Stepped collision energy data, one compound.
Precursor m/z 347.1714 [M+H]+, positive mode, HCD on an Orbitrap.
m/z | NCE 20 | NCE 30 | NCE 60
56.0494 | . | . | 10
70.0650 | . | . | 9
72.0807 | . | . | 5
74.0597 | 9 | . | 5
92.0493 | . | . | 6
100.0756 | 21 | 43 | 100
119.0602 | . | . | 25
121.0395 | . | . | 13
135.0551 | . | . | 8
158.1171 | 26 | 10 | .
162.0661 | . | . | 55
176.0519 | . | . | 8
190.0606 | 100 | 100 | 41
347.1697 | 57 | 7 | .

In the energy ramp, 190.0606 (C9H8N3O2+) starts as the base peak and 100.0756 (C5H10NO+) ends as it.
Major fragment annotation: 190.0606 C9H8N3O2+; 162.0661 C8H8N3O+; 158.1171 C8H16NO2+; 121.0395 C6H5N2O+; 119.0602 C7H7N2+; 100.0756 C5H10NO+. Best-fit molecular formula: C17H22N4O4. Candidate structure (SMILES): o1cccc1-c1cc(NC(=O)N2CCOC3(CCCOC3)C2)n(C)n1.
